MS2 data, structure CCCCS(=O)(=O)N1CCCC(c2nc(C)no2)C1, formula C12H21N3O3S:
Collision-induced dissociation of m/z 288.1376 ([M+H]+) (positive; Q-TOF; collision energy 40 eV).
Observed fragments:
139.087:100[C7H11N2O+] 82.065:36[C5H8N+] 166.098:31[C8H12N3O+] 84.081:27[C5H10N+] 112.022:23[C5H6NS+] 83.024:19[C3H3N2O+] 80.050:17[C5H6N+] 168.114:16[C8H14N3O+] 111.056:16[C5H7N2O+] 125.071:11[C6H9N2O+] 196.054:10[C8H10N3OS+] 68.050:10[C4H6N+]
